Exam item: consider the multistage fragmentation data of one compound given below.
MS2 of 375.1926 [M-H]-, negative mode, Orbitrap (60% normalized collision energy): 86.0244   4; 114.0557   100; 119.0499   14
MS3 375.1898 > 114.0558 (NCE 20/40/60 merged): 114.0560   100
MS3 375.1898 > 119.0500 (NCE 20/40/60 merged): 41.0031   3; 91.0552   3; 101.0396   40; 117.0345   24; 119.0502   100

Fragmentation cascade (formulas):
C20H27N2O5- -(C15H19NO3)-> C5H8NO2-
C20H27N2O5- -(C12H20N2O4)-> C8H7O-
Q: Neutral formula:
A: C20H28N2O5
Q: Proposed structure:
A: CC(C)C(C(=O)N1CCCC1C(=O)O)N(C)C(=O)C(O)Cc1ccccc1
